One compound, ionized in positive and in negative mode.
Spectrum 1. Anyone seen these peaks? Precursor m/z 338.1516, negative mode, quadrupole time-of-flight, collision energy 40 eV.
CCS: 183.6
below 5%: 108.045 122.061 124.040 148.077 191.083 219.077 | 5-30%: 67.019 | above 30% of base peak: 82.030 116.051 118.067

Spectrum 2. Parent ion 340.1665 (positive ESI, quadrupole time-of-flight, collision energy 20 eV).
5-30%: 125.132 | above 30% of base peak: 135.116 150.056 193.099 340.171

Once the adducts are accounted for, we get 339.1589 from 338.1516 as [M-H]-, 339.1592 from 340.1665 as [M+H]+.
Question: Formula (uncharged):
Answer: C19H21N3O3
Question: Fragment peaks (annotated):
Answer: from the [M+H]+ precursor, 150.056 C8H8NO2+
Question: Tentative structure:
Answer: Cc1onc(C2CC2)c1C(=O)NC(C)C(=O)N1CCc2ccccc21
